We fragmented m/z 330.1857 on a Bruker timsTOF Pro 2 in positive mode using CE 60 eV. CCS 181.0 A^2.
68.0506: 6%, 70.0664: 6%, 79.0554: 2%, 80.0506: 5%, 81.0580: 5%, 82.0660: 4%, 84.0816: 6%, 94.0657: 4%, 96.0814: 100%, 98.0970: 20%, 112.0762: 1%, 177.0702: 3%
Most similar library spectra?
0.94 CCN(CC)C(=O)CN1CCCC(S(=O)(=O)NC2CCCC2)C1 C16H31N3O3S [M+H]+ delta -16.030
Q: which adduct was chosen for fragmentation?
[M+H]+
Molecular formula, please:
C15H27N3O3S
Formula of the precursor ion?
C15H28N3O3S+
Peaks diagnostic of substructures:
84.0816 = tetrahydropyridinium (piperidine type)
Please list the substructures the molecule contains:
amide; tertiary amine; sulfonamide; piperidine
Output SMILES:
O=C(CN1CCCC(S(=O)(=O)NC2CCCC2)C1)NC1CC1
